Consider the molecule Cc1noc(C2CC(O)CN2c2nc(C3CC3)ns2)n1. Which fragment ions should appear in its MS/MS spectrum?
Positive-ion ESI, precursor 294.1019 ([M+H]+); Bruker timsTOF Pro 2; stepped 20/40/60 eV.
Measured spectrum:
S (over 30%): 294.1025 [C12H16N5O2S+] 210.0708 [C9H12N3OS+]
M (5 to 30%): 192.0600 [C9H10N3S+] 182.0758 [C8H12N3S+] 125.0177 [C5H5N2S+]
W (up to 5%): 154.0442 [C6H8N3S+] 115.0333 100.0221 98.0064 93.0454 [C5H5N2+] 88.0221
